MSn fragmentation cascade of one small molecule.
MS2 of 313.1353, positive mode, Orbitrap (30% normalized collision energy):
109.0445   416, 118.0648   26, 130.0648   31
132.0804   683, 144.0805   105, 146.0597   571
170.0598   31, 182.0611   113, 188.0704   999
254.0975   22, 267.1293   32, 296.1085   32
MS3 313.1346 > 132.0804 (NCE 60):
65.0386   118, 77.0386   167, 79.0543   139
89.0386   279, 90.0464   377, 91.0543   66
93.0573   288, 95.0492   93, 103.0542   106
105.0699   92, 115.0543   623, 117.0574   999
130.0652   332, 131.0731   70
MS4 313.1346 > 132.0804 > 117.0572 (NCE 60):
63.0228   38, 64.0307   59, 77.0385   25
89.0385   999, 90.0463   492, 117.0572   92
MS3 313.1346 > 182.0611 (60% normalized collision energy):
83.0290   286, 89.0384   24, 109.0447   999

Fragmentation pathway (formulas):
C18H18FN2O2+ -(C9H8FNO2)-> C9H10N+ -(CH3)-> C8H7N+
C18H18FN2O2+ -(C9H9N)-> C9H9FNO2+
What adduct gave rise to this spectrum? [M+H]+
What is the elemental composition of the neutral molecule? C18H17FN2O2
Write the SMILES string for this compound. O=C(O)C(Cc1c[nH]c2ccccc12)NCc1ccccc1F
Compound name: N-(2-fluorobenzyl)tryptophan
